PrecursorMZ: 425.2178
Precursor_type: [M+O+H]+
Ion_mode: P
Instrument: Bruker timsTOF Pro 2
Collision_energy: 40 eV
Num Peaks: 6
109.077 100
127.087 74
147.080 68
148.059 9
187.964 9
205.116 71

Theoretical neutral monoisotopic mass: 408.2161
Chemical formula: C23H28N4O3
Which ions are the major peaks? 147.080 C10H11O+; 127.087 C6H11N2O+; 109.077 C6H9N2+
Ring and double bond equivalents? 12
Report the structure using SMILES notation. COc1ccc2c(c1)C(C(=O)NCc1cccnc1N1CCC(C(N)=O)CC1)CC2
